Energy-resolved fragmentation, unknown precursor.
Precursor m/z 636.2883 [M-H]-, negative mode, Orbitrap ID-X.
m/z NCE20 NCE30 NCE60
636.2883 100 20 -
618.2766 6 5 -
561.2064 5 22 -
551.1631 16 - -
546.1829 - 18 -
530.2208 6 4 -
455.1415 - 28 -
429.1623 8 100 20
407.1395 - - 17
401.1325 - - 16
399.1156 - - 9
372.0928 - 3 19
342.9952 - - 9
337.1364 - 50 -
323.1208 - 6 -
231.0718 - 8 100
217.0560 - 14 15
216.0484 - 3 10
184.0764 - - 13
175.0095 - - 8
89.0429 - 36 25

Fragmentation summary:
337.1364 C20H21N2OS-, 89.0429 C4H9S-
Composition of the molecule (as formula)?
C38H43N3O4S
What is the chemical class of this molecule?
Pyridines and derivatives / Phenylpyridines
Proposed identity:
Fiboflapon
Structural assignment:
CCOc1ccc(-c2ccc(Cn3c(CC(C)(C)C(=O)O)c(SC(C)(C)C)c4cc(OCc5ccc(C)cn5)ccc43)cc2)cn1
